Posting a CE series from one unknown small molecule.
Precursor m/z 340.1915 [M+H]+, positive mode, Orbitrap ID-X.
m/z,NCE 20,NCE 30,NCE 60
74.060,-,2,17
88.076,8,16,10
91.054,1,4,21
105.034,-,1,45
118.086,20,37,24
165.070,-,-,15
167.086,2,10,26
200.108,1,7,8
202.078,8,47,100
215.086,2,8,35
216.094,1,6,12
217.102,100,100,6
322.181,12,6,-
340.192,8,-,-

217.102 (C17H13+) is most intense at low collision energy but is overtaken by 202.078 (C16H10+) at high collision energy.
Molecular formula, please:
C21H25NO3
SMILES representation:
OCCN(CC#CCC(O)(c1ccccc1)c1ccccc1)CCO
Which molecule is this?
5-[bis(2-hydroxyethyl)amino]-1,1-diphenylpent-3-yn-1-ol
